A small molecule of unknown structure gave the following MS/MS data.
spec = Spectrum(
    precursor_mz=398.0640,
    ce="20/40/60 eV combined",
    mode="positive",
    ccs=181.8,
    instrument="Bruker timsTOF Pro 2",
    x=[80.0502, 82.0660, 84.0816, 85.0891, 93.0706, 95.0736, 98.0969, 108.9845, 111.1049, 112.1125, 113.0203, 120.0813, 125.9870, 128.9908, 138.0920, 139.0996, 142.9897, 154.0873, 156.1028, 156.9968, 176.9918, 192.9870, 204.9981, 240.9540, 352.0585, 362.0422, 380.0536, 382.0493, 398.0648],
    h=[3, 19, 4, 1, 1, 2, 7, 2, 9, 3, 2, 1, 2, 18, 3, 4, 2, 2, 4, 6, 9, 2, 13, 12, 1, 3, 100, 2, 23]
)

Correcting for [M+H]+, the parent compound comes out at 398.0640 - 1.0073 = 397.0567 Da.
194 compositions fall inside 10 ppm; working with C15H18ClF2NO5S (+1.2 ppm; RDBE 6).
Which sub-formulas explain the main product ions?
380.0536 C15H17ClF2NO4S+, loss of water (H2O)
240.9540 C7H4ClF2O3S+, loss of C8H15NO2
176.9918 C7H4ClF2O+, loss of C8H15NO4S
156.1028 C8H14NO2+, loss of C7H5ClF2O3S
139.0996 C8H13NO+, loss of C7H6ClF2O4S
111.1049 C7H13N+, loss of C8H6ClF2O5S
98.0969 C6H12N+, loss of C9H7ClF2O5S
84.0816 C5H10N+, loss of C10H9ClF2O5S; tetrahydropyridinium (piperidine type)
82.0660 C5H8N+, loss of C10H11ClF2O5S
Answer: C15H18ClF2NO5S, O=C(O)CCC1CCN(S(=O)(=O)c2ccc(OC(F)F)c(Cl)c2)CC1
